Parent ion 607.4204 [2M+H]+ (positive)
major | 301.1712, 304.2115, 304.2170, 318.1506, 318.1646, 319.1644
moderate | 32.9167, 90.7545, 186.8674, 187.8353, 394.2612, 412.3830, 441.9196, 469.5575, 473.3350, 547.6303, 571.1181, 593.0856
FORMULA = C16H25N5O
INSTRUMENT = Bruker timsTOF Pro 2
COLLISION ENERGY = 20 eV
CCS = 237.7
